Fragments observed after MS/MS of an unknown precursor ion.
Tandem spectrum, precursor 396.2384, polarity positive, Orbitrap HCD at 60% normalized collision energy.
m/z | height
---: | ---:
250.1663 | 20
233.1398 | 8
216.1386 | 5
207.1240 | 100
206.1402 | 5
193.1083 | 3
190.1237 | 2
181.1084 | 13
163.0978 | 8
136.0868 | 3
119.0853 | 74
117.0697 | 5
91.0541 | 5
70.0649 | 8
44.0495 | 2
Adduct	[M+H]+
Formula	C22H29N5O2
Smiles	C(=O)(Cc1cccc(CC)c1)N1CCN(c2cc(N3CCOCC3)ncn2)CC1
Name	2-(3-ethylphenyl)-1-{4-[6-(morpholin-4-yl)pyrimidin-4-yl]piperazin-1-yl}ethan-1-one
